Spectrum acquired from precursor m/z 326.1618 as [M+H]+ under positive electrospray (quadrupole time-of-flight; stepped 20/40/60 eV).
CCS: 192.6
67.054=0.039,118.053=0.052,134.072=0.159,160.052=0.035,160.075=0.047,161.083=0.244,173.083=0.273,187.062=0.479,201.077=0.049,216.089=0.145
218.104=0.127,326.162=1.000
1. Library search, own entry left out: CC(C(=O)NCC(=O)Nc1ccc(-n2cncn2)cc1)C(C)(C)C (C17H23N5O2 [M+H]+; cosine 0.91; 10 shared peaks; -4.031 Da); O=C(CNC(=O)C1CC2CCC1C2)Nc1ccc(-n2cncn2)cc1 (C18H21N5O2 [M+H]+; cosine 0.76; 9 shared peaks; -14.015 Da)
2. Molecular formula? C17H19N5O2
3. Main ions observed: 218.104 C10H12N5O+; 216.089 C10H10N5O+; 187.062 C9H7N4O+; 173.083 C9H9N4+; 161.083 C8H9N4+
4. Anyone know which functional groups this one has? amide, benzene ring
5. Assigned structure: O=C(CC1C=CCC1)NCC(=O)Nc1ccc(-n2cncn2)cc1
